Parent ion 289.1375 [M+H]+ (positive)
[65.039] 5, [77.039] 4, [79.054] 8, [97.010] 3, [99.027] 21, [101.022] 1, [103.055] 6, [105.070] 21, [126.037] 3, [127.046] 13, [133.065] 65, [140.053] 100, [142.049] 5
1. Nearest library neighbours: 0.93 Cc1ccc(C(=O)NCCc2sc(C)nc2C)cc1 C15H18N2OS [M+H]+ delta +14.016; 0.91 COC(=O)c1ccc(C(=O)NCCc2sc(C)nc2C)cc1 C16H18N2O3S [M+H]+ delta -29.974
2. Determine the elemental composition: C16H20N2OS
3. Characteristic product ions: 77.039 = phenyl
4. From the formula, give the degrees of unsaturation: 8
5. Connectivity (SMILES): CCc1ccc(C(=O)NCCc2sc(C)nc2C)cc1
6. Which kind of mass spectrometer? Bruker timsTOF Pro 2
7. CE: 40 eV
8. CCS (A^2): 170.0
